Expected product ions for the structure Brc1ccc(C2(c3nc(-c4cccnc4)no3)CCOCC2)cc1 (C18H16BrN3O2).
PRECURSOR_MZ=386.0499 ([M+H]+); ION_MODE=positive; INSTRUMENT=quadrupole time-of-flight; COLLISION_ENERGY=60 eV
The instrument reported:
[180.964:5] [C8H6Br+]
[130.078:9] [C10H10+]
[129.070:6] [C10H9+]
[121.040:44] [C6H5N2O+]
[120.055:2] [C6H6N3+]
[116.062:2]
[115.054:3]
[105.045:100] [C6H5N2+]
[102.047:3]
[79.042:2] [C5H5N+]
[78.034:8] [C5H4N+]
